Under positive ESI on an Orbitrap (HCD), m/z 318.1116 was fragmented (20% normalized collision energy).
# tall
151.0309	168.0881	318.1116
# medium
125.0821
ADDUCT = [M+H]+
NEUTRAL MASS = 317.1043
FORMULA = C15H16ClN5O
FRAGMENTS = 168.0881 C6H10N5O+, 151.0309 C9H8Cl+, 125.0821 C5H9N4+
SMILES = O=C(NC1CCc2c(Cl)cccc21)N1CCn2cnnc2C1
